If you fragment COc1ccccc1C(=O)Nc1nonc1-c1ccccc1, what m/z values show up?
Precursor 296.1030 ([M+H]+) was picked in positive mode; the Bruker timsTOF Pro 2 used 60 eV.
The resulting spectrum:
strong (30-100%) at m/z 77.040 [C6H5+], 92.027, 135.045 [C8H7O2+].
medium (5-30%) at m/z 79.055 [C6H7+], 105.035 [C7H5O+], 120.021.
CCS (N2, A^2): 161.1
